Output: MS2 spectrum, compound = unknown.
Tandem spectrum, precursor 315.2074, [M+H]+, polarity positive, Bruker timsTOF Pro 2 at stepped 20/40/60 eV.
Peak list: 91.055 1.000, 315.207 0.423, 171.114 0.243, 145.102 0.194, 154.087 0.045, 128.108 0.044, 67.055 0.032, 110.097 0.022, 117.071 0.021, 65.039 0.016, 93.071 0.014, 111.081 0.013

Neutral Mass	314.1994
Precursor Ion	C19H27N2O2+
Fragments	171.114 C8H15N2O2+, 154.087 C8H12NO2+, 145.102 C11H13+, 128.108 C7H14NO+, 91.055 C7H7+, 67.055 C5H7+
Diagnostic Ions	91.055 = benzyl/tropylium
Formula	C19H26N2O2
Rdbe	8
Groups	urea; benzene ring; pyrrolidine
Smiles	O=C(NC(c1ccccc1)C1CCC1)N1CCC2(CCOC2)C1
